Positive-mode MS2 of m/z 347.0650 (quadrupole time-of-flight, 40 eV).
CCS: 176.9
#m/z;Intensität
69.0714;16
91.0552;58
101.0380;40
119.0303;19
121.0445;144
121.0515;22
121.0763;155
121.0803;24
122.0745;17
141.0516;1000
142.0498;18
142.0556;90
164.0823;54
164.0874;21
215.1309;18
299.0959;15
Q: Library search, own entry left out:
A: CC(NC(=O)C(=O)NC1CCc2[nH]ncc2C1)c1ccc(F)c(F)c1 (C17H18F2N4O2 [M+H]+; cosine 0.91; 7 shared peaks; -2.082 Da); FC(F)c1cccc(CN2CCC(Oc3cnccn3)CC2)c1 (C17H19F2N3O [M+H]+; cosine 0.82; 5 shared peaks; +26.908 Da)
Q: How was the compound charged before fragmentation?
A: [M+Na]+
Q: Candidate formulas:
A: C12H15F3N2O3S (+0.7 ppm), C7H19ClF2N6S2 (-3.5 ppm), C13H18ClFO6 (-5.6 ppm), C8H15F3N2O8 (-7.0 ppm); 86 CHNOPSFCl formulas within 10 ppm
Q: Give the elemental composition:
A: C12H15F3N2O3S
Q: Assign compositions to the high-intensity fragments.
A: 141.0516 C8H7F2+; 121.0445 C8H6F+
Q: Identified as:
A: N-{2-[4-methyl-3-(trifluoromethyl)benzenesulfonamido]ethyl}acetamide
Q: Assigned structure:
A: CC(=O)NCCNS(=O)(=O)c1ccc(C)c(C(F)(F)F)c1
